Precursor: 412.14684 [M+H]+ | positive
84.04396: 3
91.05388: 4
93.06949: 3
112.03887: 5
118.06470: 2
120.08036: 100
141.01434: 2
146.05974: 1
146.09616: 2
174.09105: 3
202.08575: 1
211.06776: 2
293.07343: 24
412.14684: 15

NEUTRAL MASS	411.1394
FORMULA	C22H19F2N3O3
FRAGMENTS	293.07343 C14H11F2N2O3+, 120.08036 C8H10N+, 112.03887 C5H6NO2+, 91.05388 C7H7+, 84.04396 C4H6NO+
SMILES	Cc1ccc(N2CC(C(=O)NCc3cc(-c4ccc(F)cc4F)on3)CC2=O)cc1
INSTRUMENT	Orbitrap ID-X
COLLISION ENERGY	stepped or merged NCE 20/30/60
